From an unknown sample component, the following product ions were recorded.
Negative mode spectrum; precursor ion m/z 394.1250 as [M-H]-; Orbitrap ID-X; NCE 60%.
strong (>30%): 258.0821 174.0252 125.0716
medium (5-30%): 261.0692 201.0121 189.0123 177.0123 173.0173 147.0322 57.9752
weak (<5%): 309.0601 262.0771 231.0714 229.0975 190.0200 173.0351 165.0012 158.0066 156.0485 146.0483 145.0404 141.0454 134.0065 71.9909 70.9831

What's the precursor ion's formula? C18H24N3O3S2-
Which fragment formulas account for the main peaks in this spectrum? 258.0821 C14H14N2OS-; 201.0121 C10H5N2OS-; 173.0173 C9H5N2S-
What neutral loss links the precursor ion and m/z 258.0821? C4H10NO2S
Best-fit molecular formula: C18H25N3O3S2
Which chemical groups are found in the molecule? amide; sulfonamide; benzene ring; thiazole
Identify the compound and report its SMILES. CCC(C)C(=O)Nc1nc(-c2ccc(S(=O)(=O)N(CC)CC)cc2)cs1
What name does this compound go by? FASN-IN-1
